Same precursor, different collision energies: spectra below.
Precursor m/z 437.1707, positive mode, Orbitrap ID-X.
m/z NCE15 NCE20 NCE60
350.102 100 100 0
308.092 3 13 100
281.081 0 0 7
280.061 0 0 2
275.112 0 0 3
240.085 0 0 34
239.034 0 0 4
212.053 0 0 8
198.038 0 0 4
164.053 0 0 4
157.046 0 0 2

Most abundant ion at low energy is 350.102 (C18H18F2NO2S+); at high energy it is 308.092 (C16H16F2NOS+).
Ion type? [M+H]+. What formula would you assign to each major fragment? 350.102 C18H18F2NO2S+, 308.092 C16H16F2NOS+. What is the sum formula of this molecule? C22H26F2N2O3S. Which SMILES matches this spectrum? CC(=O)Nc1sc2c(c1C(c1ccc(OC(F)F)cc1)N1CCOCC1)CCCC2.
